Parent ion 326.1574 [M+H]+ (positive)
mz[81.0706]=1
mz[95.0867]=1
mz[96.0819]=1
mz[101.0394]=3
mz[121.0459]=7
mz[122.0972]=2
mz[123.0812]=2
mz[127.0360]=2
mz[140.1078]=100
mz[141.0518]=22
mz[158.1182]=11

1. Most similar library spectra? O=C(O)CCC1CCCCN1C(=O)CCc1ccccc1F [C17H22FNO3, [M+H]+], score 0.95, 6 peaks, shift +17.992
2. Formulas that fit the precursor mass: C17H21F2NO3 (+3.6 ppm), C11H24ClN5O4 (-4.8 ppm), C7H19F4N7O3 (+4.8 ppm), C10H24FN7S2 (-5.4 ppm), C14H28ClNO3S (+7.0 ppm); 33 CHNOPSFCl formulas within 10 ppm
3. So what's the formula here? C17H21F2NO3
4. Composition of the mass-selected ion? C17H22F2NO3+
5. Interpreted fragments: 158.1182 C8H16NO2+; 141.0518 C8H7F2+; 140.1078 C8H14NO+
6. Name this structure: 3-{1-[3-(2,5-difluorophenyl)propanoyl]piperidin-2-yl}propanoic acid
7. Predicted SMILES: O=C(O)CCC1CCCCN1C(=O)CCc1cc(F)ccc1F
8. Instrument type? Bruker timsTOF Pro 2
9. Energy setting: 40 eV
10. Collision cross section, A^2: 169.3
